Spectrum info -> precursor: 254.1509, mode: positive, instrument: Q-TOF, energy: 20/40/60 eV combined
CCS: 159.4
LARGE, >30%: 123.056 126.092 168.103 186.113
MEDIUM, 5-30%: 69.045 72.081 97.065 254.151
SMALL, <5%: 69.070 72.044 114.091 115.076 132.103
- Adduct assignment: [M+H]+
- Top-ranked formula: C12H19N3O3
- Name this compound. (3R)-3-[3-(1H-pyrazol-1-yl)propanamido]hexanoic acid
- Predicted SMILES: CCCC(CC(=O)O)NC(=O)CCn1cccn1
